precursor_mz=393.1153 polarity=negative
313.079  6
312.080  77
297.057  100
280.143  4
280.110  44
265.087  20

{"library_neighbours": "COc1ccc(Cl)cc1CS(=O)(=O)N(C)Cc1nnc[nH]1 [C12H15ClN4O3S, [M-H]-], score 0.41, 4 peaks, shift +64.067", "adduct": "[M-H]-", "formula": "C19H18N6O2S", "fragments": "312.080 C16H14N3O2S-; 280.110 C16H14N3O2-", "rdbe": "14", "smiles": "COc1ccc(-c2nnc(SCc3c[nH]nn3)n2-c2ccc(OC)cc2)cc1", "name": "3,4-bis(4-methoxyphenyl)-5-{[(1H-1,2,3-triazol-4-yl)methyl]sulfanyl}-4H-1,2,4-triazole", "instrument": "Bruker timsTOF Pro 2", "collision_energy": "40 eV", "ccs": "203.1"}
